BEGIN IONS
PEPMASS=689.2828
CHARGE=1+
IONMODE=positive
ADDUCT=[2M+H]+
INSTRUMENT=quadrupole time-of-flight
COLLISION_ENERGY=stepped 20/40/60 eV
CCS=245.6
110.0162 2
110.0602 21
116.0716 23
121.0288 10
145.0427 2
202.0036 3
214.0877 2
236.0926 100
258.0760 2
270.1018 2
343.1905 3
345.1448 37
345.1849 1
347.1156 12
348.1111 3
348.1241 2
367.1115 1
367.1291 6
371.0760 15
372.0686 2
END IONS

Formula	C18H20N2O5
Groups	carboxylic acid, amide, benzene ring, pyrrolidine
Smiles	Cc1noc(C)c1COc1ccccc1C(=O)N1CCC(C(=O)O)C1
